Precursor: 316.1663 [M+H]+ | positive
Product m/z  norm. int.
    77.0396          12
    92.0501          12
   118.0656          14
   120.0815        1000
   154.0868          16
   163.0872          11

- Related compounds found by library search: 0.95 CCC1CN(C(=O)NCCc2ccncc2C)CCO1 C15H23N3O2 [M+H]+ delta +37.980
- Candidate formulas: C17H21N3O3 (+2.3 ppm), C15H26NO4P (-2.9 ppm), C12H27FNO5P (-6.5 ppm), C11H26ClN3O5 (+9.3 ppm); 34 CHNOPSFCl formulas within 10 ppm
- Candidate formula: C17H21N3O3
- Main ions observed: 120.0815 C8H10N+
- What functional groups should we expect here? urea, pyridine, morpholine, furan
- Translate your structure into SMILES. Cc1cnccc1CCNC(=O)N1CCOC(c2ccco2)C1
- Instrument: Bruker timsTOF Pro 2
- CE: 40 eV
- CCS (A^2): 170.5
